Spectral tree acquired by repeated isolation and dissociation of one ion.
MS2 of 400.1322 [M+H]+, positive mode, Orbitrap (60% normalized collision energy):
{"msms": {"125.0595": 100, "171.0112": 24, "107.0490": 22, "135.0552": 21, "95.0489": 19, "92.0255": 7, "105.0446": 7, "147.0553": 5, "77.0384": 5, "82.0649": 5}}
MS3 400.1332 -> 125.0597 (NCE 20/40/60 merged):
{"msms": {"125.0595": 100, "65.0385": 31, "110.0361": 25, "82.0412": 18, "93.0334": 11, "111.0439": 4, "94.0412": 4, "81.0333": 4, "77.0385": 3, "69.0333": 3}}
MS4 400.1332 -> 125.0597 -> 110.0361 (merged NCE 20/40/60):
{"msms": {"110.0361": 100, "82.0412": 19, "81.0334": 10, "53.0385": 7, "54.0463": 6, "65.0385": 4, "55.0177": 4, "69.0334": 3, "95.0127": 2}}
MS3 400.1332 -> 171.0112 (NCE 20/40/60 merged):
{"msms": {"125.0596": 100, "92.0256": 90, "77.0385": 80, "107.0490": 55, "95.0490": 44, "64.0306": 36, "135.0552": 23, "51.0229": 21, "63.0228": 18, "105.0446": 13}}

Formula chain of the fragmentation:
C20H22N3O4S+ -(C13H15N3O)-> C7H7O3S+
Formula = C20H21N3O4S
Smiles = COc1cccc(S(=O)(=O)N2CCCC(n3cnc4ccccc4c3=O)C2)c1
